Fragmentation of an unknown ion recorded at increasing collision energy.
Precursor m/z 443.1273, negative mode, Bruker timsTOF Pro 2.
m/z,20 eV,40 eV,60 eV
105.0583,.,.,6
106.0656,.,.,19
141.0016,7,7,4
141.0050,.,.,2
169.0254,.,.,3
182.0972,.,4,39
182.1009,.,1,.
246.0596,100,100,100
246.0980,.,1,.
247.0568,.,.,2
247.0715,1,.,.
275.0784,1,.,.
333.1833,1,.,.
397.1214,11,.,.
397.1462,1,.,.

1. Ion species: [M+HCOO]-
2. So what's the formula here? C21H22N2O4S
3. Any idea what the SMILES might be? Cc1ccc(N(CCC(=O)NCc2ccco2)S(=O)(=O)c2ccccc2)cc1
